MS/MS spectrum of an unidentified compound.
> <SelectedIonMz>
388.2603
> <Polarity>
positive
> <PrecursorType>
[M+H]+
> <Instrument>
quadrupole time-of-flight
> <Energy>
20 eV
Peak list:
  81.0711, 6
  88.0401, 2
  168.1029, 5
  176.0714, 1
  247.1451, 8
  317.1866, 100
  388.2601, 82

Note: [M+H]+ assumed; M = 388.2603 - 1.0073 = 387.2530 Da.
Considering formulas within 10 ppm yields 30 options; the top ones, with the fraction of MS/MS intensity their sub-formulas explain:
C19H34FN3O4 -0.8 ppm, 100%
C20H38NO4P -2.1 ppm, 99%
C22H33N3O3 +2.1 ppm, 100%
C21H38ClNO3 -2.6 ppm, 99%
Equal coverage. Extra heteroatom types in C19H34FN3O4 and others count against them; C22H33N3O3 stands (+2.1 ppm, RDBE 8).
Breaking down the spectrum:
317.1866 C18H25N2O3+, loss of pyrrolidine (C4H9N)
247.1451 C14H19N2O2+, loss of C8H15NO
168.1029 C9H14NO2+, loss of C13H20N2O
81.0711 C6H9+, loss of C16H25N3O3
Each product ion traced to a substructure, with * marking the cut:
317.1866 *C(CNC(=O)N1CCOCC1C1CCC1)c1ccccc1OC
247.1451 *C(=O)NCC(c1ccccc1OC)N1CCCC1
168.1029 *C(=O)N1CCOCC1C1CCC1
81.0711 *CC(*)C1CCC1
Pretty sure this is c1cccc(C(CNC(=O)N2CCOCC2C2CCC2)N2CCCC2)c1OC - formula checks out as C22H33N3O3.
